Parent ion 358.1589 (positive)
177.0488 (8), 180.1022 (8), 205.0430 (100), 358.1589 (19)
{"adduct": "[M+H]+", "formula": "C19H23N3O2S", "precursor_ion": "C19H24N3O2S+", "fragments": "205.0430 C10H9N2OS+; 180.1022 C10H14NO2+; 177.0488 C9H9N2S+", "groups": "ketone; methoxy; nitrile; thioether; pyridine", "smiles": "Cc1c(C(=O)CSc2nc(C)cc(C)c2C#N)cc(C)n1CCOC", "instrument": "Orbitrap ID-X", "collision_energy": "NCE 20%"}
